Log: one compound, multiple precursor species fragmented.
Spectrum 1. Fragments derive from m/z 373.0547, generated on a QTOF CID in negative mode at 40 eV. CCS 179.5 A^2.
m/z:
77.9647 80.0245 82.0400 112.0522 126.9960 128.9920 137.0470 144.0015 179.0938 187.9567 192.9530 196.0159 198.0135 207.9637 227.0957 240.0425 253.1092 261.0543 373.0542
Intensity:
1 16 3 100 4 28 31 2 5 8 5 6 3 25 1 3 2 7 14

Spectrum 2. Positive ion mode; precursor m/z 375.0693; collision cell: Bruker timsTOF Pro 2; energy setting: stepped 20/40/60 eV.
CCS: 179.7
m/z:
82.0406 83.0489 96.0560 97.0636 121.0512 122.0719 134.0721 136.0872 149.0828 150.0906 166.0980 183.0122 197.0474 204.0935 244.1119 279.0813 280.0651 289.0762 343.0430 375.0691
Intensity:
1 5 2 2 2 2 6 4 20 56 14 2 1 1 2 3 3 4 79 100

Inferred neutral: 374.0620 from 373.0547 as [M-H]-; 374.0620 from 375.0693 as [M+H]+
Formula: C14H16ClFN4O3S
Fragments: from the [M-H]- precursor, 207.9637 C6H4ClFNO2S-; 137.0470 C5H5N4O-; 128.9920 C6H3ClF-; 112.0522 C4H6N3O-; 80.0245 C3H2N3-
Smiles: COCc1nc2n(n1)CCCC2NS(=O)(=O)c1cccc(Cl)c1F
Name: 3-chloro-2-fluoro-N-[2-(methoxymethyl)-5H,6H,7H,8H-[1,2,4]triazolo[1,5-a]pyridin-8-yl]benzene-1-sulfonamide
